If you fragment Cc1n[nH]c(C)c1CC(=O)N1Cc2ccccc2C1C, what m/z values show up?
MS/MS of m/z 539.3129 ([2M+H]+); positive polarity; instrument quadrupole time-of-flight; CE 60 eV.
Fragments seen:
Large [>30%]:
109.077 117.070 134.097 270.161
Medium [5-30%]:
132.082 137.068
Small [<5%]:
115.053
CCS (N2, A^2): 246.9
